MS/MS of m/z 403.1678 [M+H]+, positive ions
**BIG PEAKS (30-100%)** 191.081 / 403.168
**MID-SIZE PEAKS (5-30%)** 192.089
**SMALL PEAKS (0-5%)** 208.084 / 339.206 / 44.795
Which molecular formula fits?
C21H26N2O4S
Structure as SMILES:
Cc1c(C)c(C)c(S(=O)(=O)Nc2ccc3c(c2)C(=O)N(C)CCO3)c(C)c1C
Which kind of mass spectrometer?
Orbitrap ID-X
Which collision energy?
NCE 20%
